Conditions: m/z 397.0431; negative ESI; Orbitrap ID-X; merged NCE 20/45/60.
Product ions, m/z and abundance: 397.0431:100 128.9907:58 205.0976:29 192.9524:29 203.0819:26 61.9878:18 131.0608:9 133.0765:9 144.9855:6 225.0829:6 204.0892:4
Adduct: [M-H]-
Neutral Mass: 398.0503
Precursor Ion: C17H15ClFN2O4S-
Fragments: 205.0976 C11H13N2O2-; 203.0819 C11H11N2O2-; 128.9907 C6H3ClF-
Formula: C17H16ClFN2O4S
Rdbe: 10
Groups: amide; methoxy; aniline nitrogen; sulfonamide; benzene ring; aryl fluoride; aryl chloride
Smiles: COCC(=O)N1CCc2c(NS(=O)(=O)c3cc(F)ccc3Cl)cccc21
